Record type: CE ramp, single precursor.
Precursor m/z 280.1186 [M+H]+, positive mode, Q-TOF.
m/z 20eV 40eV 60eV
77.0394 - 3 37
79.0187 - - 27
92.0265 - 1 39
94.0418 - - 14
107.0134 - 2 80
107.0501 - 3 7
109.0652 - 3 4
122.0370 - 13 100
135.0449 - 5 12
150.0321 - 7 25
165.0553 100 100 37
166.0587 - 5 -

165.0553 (C9H9O3+) rules the low-energy spectrum, and 122.0370 (C7H6O2+) rules the high-energy one.
fragments	165.0553 C9H9O3+; 135.0449 C8H7O2+; 122.0370 C7H6O2+; 107.0134 C6H3O2+; 94.0418 C6H6O+; 92.0265 C6H4O+; 79.0187 C5H3O+; 77.0394 C6H5+
formula	C14H17NO5
smiles	COc1ccc(C(=O)N2CCCC2C(=O)O)c(OC)c1
